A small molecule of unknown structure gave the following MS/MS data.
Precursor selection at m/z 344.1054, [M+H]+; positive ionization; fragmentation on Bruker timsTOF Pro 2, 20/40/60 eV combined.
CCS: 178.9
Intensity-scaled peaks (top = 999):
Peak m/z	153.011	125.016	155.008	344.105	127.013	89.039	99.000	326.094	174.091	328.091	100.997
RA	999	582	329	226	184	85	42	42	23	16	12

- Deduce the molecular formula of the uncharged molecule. C19H18ClNO3
- Best-matching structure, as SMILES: Cc1c(Cl)cccc1C(=O)N1CC(C(=O)O)C(c2ccccc2)C1
